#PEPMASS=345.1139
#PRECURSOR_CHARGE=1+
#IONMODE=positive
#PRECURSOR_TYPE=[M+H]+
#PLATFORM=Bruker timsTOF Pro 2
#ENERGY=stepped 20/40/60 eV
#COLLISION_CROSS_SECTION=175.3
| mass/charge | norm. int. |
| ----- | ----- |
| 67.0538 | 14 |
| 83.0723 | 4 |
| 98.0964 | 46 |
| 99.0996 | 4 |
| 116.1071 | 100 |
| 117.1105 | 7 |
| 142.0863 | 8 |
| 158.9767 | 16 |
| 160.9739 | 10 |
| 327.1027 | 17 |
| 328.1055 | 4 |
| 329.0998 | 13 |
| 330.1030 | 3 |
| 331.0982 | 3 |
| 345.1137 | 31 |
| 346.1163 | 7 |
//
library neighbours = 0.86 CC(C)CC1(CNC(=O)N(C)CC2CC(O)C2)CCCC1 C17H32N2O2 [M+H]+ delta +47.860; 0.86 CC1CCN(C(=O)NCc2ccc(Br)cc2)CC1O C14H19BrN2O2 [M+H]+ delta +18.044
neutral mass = 344.1058
formula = C16H22Cl2N2O2
fragments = 327.1027 C16H21Cl2N2O+, 158.9767 C7H5Cl2+, 116.1071 C6H14NO+, 98.0964 C6H12N+, 67.0538 C5H7+
smiles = CN(CC1CC(O)C1)C(=O)NCCCc1ccc(Cl)cc1Cl
